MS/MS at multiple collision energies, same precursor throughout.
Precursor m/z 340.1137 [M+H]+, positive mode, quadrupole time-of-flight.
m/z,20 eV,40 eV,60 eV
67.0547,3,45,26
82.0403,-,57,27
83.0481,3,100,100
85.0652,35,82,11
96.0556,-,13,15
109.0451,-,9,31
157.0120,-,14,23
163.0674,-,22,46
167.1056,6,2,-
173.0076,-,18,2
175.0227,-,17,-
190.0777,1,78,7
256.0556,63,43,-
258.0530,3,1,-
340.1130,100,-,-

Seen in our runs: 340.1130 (C15H19FN3O3S+) tops the low-energy scan, 83.0481 (C5H7O+) tops the high-energy scan.
fragments	256.0556 C10H11FN3O2S+, 175.0227 C7H8FO2S+, 173.0076 C7H6FO2S+, 157.0120 C7H6FOS+, 109.0451 C7H6F+, 96.0556 C4H6N3+, 85.0652 C5H9O+, 83.0481 C5H7O+
formula	C15H18FN3O3S
smiles	Cc1ccc(S(=O)(=O)Nc2ccnn2C2CCCOC2)c(F)c1
